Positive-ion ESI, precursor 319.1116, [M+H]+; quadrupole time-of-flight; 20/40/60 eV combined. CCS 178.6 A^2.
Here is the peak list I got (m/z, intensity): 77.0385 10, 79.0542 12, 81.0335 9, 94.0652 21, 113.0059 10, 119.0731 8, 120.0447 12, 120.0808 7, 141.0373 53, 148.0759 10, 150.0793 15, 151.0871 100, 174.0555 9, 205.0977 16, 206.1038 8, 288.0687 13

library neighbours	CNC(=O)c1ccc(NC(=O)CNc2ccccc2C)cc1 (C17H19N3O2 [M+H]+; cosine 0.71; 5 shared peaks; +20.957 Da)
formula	C16H18N2O3S
fragments	205.0977 C11H13N2O2+, 151.0871 C8H11N2O+, 150.0793 C8H10N2O+, 141.0373 C7H9OS+, 94.0652 C6H8N+
diagnostic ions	77.0385 = phenyl
smiles	CNC(=O)c1cccc(NC(=O)C(C)Sc2ccoc2C)c1
